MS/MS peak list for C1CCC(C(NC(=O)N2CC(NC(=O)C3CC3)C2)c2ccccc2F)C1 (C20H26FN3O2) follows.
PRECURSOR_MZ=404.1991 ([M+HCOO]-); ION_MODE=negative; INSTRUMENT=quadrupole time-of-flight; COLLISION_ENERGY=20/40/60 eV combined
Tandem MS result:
- HIGH (above 30% of base peak): 139.087,110.061,358.196
- MID (5-30%): 121.070,83.050
- LOW (below 5%): 84.046
CCS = 199.9
